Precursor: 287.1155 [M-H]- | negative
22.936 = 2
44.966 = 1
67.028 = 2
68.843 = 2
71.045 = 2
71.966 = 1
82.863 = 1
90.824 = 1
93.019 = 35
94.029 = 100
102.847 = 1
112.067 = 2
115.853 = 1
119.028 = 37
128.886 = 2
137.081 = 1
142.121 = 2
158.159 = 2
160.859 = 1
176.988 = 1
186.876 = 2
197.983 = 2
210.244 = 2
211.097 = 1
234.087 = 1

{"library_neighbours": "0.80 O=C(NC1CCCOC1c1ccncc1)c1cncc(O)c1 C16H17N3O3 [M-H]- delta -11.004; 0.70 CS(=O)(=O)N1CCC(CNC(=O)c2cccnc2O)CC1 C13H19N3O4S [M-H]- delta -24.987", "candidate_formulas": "C14H16N4O3 (+1.9 ppm), C12H18F2N4S (+2.6 ppm), C11H22F2O4S (+7.3 ppm), C11H20N4O3S (-9.8 ppm); 29 CHNOPSFCl formulas within 10 ppm", "formula": "C14H16N4O3", "fragments": "94.029 C5H4NO-", "rdbe": "9", "smiles": "Cn1nccc1C1OCCC1NC(=O)c1cncc(O)c1", "instrument": "Bruker timsTOF Pro 2", "collision_energy": "60 eV", "ccs": "175.4"}
